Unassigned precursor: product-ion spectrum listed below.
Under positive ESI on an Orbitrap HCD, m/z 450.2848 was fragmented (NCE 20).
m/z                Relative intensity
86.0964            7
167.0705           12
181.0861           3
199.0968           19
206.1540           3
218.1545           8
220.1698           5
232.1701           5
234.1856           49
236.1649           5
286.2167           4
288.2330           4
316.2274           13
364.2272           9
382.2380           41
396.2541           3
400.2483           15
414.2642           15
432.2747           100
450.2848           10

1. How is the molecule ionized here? [M+H]+
2. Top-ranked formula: C25H39NO6
3. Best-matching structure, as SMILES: COC(=O)C=CC(O)C(O)CCC(C)=CC1C=C(C)C(C)C2C(CC(C)C)NC(=O)C12O
4. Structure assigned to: Amiaspochalasin I
5. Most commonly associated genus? Aspergillus
